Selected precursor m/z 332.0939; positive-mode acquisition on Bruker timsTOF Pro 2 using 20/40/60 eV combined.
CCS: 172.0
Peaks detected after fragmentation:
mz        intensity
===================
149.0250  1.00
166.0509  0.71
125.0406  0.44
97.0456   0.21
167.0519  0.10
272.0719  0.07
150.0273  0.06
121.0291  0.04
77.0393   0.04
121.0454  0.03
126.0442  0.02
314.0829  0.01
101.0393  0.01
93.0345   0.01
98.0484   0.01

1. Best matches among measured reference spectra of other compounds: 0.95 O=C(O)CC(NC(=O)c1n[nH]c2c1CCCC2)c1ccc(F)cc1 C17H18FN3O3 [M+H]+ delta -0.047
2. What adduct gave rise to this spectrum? [M+H]+
3. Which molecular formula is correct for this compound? C17H14FNO5
4. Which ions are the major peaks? 272.0719 C15H11FNO3+, 97.0456 C6H6F+
5. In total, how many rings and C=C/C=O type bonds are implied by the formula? 11
6. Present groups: carboxylic acid; amide; benzene ring; aryl fluoride
7. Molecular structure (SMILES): O=C(O)CC(NC(=O)c1cccc2c1OCO2)c1ccc(F)cc1
